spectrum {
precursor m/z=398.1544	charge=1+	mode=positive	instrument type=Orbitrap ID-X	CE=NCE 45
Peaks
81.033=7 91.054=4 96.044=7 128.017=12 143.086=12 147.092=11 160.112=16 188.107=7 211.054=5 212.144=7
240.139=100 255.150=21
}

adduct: [M+H]+
formula: C21H23N3O3S
groups: sulfonamide; benzene ring; pyridine; pyrrolidine
smiles: CC(C)c1oc(C2CCCN2S(=O)(=O)c2ccccn2)nc1-c1ccccc1
